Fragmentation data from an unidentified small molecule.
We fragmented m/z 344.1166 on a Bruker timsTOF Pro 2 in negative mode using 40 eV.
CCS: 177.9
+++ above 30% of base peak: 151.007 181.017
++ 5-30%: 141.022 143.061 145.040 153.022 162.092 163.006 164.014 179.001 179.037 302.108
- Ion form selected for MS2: [M-H]-
- Which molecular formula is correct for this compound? C18H20ClN3O2
- Structure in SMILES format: CC(=O)Nc1ccc(Cl)cc1NCC(=O)NC(C)c1ccccc1
